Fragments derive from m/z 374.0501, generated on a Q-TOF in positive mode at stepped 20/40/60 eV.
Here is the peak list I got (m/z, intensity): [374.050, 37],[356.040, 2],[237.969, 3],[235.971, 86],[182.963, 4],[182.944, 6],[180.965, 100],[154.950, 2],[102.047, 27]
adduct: [M+H]+
neutral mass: 373.0426
fragments: 235.971 C10H7BrNO+
formula: C17H16BrN3O2
groups: alcohol; benzene ring; pyrazole; aryl bromide
smiles: OC1CCc2cnn(Cc3ncc(-c4cccc(Br)c4)o3)c2C1
